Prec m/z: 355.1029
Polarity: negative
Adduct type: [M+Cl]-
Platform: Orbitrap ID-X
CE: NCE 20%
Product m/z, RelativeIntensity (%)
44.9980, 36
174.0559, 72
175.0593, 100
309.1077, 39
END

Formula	C17H18F2N2O2
Fragments	174.0559 C10H8NO2-
Rdbe	9
Smiles	COC(CNC(=O)NCc1ccc(F)cc1)c1cccc(F)c1
